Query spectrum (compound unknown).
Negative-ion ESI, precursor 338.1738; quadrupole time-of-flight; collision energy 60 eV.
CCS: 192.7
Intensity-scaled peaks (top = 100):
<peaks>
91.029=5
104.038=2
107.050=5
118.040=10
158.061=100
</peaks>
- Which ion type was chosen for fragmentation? [M-H]-
- Elemental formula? C17H21N7O
- Elucidated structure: Cc1nn(C)c(C)c1C(C)NC(=O)Nc1ccc(-n2cccn2)nc1
